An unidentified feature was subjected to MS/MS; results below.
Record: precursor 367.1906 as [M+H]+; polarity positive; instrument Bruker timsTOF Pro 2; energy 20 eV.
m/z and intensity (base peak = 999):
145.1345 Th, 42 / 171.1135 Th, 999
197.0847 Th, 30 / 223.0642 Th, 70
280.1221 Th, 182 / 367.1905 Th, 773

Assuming [M+H]+, what neutral mass results? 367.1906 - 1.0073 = 366.1833 Da.
With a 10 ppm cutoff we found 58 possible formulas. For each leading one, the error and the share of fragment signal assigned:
C16H26N6O2S -1.3 ppm, 100%
C13H24F2N6O4 +1.7 ppm, 100%
C15H30N2O6S +2.4 ppm, 100%
C18H27ClN4O2 +2.9 ppm, 100%
C17H27N4O3P +3.4 ppm, 100%
Fragments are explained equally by C18H27ClN4O2 and C16H26N6O2S; identified formula C18H27ClN4O2 (+2.9 ppm, RDBE 7).
Fragment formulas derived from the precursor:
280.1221 C14H19ClN3O+, loss of morpholine (C4H9NO)
223.0642 C11H12ClN2O+, loss of C7H16N2O
171.1135 C8H15N2O2+, loss of C10H13ClN2
145.1345 C7H17N2O+, loss of C11H11ClN2O
Fragment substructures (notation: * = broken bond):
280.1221 *C(C)CNC(=O)NC1CCN(c2ccc(Cl)cc2)C1
223.0642 *C(=O)NC1CCN(c2ccc(Cl)cc2)C1
171.1135 *C(=O)NCC(C)N1CCOCC1
145.1345 *NCC(C)N1CCOCC1
Pretty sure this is 3-[1-(4-chlorophenyl)pyrrolidin-3-yl]-1-[2-(morpholin-4-yl)propyl]urea, C18H27ClN4O2, SMILES CC(CNC(=O)NC1CCN(c2ccc(Cl)cc2)C1)N1CCOCC1.
